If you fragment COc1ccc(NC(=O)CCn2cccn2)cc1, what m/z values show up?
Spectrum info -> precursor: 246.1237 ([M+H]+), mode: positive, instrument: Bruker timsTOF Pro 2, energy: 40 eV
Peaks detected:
big peaks (above 30% of base peak): 124.077 [C7H10NO+], 136.076 [C8H10NO+], 160.076 [C10H10NO+], 178.086 [C10H12NO2+], 122.060 [C7H8NO+], 69.045 [C3H5N2+] | mid-size peaks (5-30%): 93.058 [C6H7N+], 77.038 [C6H5+], 150.091 [C9H12NO+], 163.062 [C9H9NO2+], 92.050 [C6H6N+], 135.068 [C8H9NO+], 146.059 [C9H8NO+], 123.055 [C6H7N2O+], 133.065 [C9H9O+], 107.050 [C7H7O+]
